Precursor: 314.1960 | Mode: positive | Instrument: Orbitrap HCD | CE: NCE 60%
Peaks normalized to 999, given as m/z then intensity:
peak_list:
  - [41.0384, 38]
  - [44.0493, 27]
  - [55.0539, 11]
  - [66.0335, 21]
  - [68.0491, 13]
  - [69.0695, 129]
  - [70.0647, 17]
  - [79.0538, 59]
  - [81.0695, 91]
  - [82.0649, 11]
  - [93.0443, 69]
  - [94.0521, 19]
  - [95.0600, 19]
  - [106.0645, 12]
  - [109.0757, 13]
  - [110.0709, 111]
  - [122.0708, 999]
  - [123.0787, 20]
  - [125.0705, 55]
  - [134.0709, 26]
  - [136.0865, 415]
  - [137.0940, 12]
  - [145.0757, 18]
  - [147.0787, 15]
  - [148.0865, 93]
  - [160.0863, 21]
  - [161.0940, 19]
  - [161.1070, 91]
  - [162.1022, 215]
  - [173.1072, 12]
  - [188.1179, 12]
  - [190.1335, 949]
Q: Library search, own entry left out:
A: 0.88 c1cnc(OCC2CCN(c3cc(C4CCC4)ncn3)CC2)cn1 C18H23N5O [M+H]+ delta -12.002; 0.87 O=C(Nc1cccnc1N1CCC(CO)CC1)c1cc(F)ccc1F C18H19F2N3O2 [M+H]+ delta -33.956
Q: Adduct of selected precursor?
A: [M+H]+
Q: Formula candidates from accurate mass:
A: C16H27NO5 (-0.6 ppm), C11H28ClN5O3 (+2.1 ppm), C9H27N7O3S (-2.8 ppm), C9H24FN7O4 (+4.3 ppm), C17H23N5O (-4.9 ppm); 11 CHNOPSFCl formulas within 5 ppm
Q: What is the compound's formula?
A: C17H23N5O
Q: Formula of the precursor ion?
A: C17H24N5O+
Q: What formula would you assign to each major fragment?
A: 190.1335 C11H16N3+, 136.0865 C7H10N3+, 122.0708 C6H8N3+
Q: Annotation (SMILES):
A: Cc1cc(N2CCC(COc3ncnc(C)c3C)CC2)ncn1
